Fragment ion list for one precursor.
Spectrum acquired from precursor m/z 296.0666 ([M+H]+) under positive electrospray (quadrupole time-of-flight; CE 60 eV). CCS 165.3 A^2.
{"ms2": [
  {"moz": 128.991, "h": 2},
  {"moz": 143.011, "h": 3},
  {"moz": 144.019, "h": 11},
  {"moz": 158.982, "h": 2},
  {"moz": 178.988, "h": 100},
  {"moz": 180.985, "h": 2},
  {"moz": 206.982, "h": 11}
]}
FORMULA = C12H13ClF3NO2
RDBE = 5
GROUPS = amide, alcohol, benzene ring, trifluoromethyl, aryl chloride
SMILES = CC(CCO)NC(=O)c1cc(Cl)cc(C(F)(F)F)c1
